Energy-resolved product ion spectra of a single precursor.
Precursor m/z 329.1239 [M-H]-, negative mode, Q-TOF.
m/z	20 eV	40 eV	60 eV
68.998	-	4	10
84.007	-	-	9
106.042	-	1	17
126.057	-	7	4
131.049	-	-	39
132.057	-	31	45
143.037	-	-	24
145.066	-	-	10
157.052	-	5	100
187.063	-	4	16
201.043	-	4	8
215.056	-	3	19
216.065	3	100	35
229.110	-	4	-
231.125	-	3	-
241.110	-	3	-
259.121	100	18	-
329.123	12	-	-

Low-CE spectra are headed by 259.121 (C13H15N4O2-); high-CE spectra are headed by 157.052 (C8H5N4-).
FRAGMENTS	259.121 C13H15N4O2-, 215.056 C10H7N4O2-, 187.063 C9H7N4O-, 157.052 C8H5N4-, 132.057 C7H6N3-
FORMULA	C14H17F3N4O2
SMILES	Cc1[nH]nc2ncc(C(=O)NC(C(C)C)C(O)C(F)(F)F)cc12
NAME	3-methyl-N-[(2S,3S)-1,1,1-trifluoro-2-hydroxy-4-methylpentan-3-yl]-2H-pyrazolo[3,4-b]pyridine-5-carboxamide
